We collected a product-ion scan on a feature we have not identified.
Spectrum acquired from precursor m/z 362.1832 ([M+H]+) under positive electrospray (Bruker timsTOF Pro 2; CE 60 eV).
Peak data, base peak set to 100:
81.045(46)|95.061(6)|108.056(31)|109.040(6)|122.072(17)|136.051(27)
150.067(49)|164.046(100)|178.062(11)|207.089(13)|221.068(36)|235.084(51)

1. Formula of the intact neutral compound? C17H23N5O4
2. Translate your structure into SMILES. Cn1c(=O)c2nc(CCC(=O)NC3CCCCC3)c(=O)[nH]c2n(C)c1=O
